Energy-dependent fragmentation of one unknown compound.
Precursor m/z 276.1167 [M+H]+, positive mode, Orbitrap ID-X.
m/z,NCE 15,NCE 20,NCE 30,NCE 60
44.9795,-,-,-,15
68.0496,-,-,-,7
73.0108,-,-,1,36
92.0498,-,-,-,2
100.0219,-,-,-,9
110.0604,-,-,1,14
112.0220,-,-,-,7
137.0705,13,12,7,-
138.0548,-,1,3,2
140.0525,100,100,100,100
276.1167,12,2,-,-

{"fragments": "140.0525 C7H10NS+, 137.0705 C7H9N2O+", "formula": "C14H17N3OS", "smiles": "c1(C)cccc(C(=O)NC(C)(C)c2nc(C)cs2)n1"}
